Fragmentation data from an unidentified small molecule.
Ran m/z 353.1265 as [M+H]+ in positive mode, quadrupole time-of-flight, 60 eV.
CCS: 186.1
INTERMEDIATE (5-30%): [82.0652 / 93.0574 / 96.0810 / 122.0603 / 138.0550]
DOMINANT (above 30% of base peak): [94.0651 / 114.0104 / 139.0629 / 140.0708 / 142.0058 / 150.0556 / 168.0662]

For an [M+H]+ ion, the uncharged species has mass 353.1265 - 1.0073 = 352.1192 Da.
Mass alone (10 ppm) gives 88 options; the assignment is C17H21ClN2O4, error +0.7 ppm, RDBE 8.
With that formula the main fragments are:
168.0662 C8H10NO3+, loss of C9H12ClNO
150.0556 C8H8NO2+, loss of C9H14ClNO2
142.0058 C6H5ClNO+, loss of C11H17NO3
140.0708 C7H10NO2+, loss of C10H12ClNO2
114.0104 C5H5ClN+, loss of C12H17NO4
94.0651 C6H8N+, loss of C11H14ClNO4
82.0652 C5H8N+, loss of C12H14ClNO4
Here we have N-(5-chloro-2-hydroxyphenyl)-1-(5-methyl-2-oxooxolan-3-yl)piperidine-4-carboxamide, C17H21ClN2O4, whose SMILES is c1(Cl)ccc(O)c(NC(=O)C2CCN(C3CC(C)OC3=O)CC2)c1.
